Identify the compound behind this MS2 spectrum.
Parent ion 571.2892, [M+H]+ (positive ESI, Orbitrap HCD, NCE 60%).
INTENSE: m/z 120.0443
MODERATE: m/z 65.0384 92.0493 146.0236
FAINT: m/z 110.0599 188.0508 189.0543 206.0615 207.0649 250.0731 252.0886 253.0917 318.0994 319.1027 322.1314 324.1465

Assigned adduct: [M+H]+. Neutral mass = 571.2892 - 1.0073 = 570.2819 Da.
5 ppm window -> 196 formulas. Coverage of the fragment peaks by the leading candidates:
C22H39F4N8O3P +0.1 ppm, 99%
C31H37F3N4O3 +0.3 ppm, 99%
C26H43FN6O3S2 -0.5 ppm, 100%
C29H34N10O3 +0.7 ppm, 97%
Tie-break: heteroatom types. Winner C29H34N10O3 (+0.7 ppm, RDBE 18); runner-up C26H43FN6O3S2 needs more element kinds.
Explained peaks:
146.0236 C8H4NO2+, loss of C21H31N9O
120.0443 C7H6NO+, loss of C22H29N9O2
110.0599 C6H8NO+, loss of C23H27N9O2
92.0493 C6H6N+, loss of C23H29N9O3
65.0384 C5H5+, loss of C24H30N10O3
Assign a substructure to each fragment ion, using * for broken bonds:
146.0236 *C(=O)Nc1ccc(C(*)=O)cc1
Can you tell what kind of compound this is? Benzene and substituted derivatives / N-phenylureas
Formula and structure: C29H34N10O3; CCn1nnc2c(N3CCOCC3)nc(-c3ccc(NC(=O)Nc4ccc(C(=O)N5CCN(C)CC5)cc4)cc3)nc21
